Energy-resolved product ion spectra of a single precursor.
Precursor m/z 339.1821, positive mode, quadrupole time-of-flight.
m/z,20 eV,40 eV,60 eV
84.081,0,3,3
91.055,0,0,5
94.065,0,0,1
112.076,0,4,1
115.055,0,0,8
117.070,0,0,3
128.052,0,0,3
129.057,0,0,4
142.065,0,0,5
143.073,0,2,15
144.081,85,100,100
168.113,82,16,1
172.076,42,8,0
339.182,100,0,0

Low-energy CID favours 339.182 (C19H23N4O2+), whereas high-energy CID favours 144.081 (C10H10N+).
- Which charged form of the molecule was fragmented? [M+H]+
- Label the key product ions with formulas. 172.076 C11H10NO+, 168.113 C8H14N3O+, 144.081 C10H10N+, 143.073 C10H9N+
- What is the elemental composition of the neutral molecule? C19H22N4O2
- Name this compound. 1-[4-(3-methyl-1,2,4-oxadiazol-5-yl)piperidin-1-yl]-2-(4-methyl-1H-indol-3-yl)ethan-1-one
- Suggested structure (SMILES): Cc1noc(C2CCN(C(=O)Cc3c[nH]c4cccc(C)c34)CC2)n1
